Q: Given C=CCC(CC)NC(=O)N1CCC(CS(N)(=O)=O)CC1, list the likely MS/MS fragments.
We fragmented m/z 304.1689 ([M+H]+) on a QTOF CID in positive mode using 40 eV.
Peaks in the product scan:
77.040[48] | 79.055[267] | 80.050[37] | 81.035[24] | 81.071[627] | 82.066[712] | 95.051[234] | 96.082[95] | 98.098[1000] | 106.066[163] | 107.050[54] | 124.077[419] | 162.060[353] | 179.086[652] | 188.039[106] | 205.065[450]
Collision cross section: 168.3
